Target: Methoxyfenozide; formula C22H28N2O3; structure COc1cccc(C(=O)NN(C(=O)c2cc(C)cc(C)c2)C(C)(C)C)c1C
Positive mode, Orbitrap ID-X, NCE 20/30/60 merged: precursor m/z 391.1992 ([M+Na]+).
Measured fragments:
- mz: 57.0696 I: 3 ion: C4H9+
- mz: 72.0805 I: 60 ion: C4H10N+
- mz: 149.0232 I: 19
- mz: 170.0576 I: 10 ion: C9H9NNaO+
- mz: 173.0576 I: 8 ion: C9H10NaO2+
- mz: 219.1494 I: 36 ion: C13H19N2O+
- mz: 241.1314 I: 100 ion: C13H18N2NaO+
- mz: 335.1388 I: 4
- mz: 391.2013 I: 7 ion: C22H28N2NaO3+
